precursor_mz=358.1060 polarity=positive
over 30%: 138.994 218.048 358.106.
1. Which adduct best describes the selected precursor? [M+H]+
2. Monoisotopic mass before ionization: 357.0993
3. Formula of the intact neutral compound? C17H16ClN5O2
4. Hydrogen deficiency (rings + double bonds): 12
5. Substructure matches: amide, benzene ring, pyrazole, pyrimidine, aryl chloride
6. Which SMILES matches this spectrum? Cc1cc(NC(=O)c2ccccc2Cl)n(-c2nc(=O)c(C)c(C)[nH]2)n1
7. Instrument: Orbitrap ID-X
8. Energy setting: NCE 20%
